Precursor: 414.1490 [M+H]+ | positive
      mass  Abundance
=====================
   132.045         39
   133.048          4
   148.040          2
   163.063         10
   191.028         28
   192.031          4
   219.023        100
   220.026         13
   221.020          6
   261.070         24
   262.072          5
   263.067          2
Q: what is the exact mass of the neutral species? 413.1409
Possible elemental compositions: C21H23N3O4S (+1.9 ppm), C21H24ClN5S (-5.7 ppm), C27H18F3N (+6.3 ppm); 159 CHNOPSFCl formulas within 10 ppm
What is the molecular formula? C21H23N3O4S
What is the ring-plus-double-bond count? 12
Substructure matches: amide, methoxy, thioether, benzene ring, pyrimidine
Enter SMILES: CCCn1c(SCC(=O)Nc2ccc(OC)c(OC)c2)nc2ccccc2c1=O
MS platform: Bruker timsTOF Pro 2
Which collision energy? 40 eV
Collision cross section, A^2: 201.8
